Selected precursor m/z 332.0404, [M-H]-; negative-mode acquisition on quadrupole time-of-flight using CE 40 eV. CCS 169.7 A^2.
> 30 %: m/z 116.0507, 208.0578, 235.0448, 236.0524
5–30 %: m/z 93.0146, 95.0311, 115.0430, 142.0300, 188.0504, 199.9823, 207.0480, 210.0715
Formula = C16H12FNO4S
Smiles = C#Cc1cccc(NS(=O)(=O)c2cc(F)ccc2C(=O)OC)c1
Name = methyl 2-[(3-ethynylphenyl)sulfamoyl]-4-fluorobenzoate
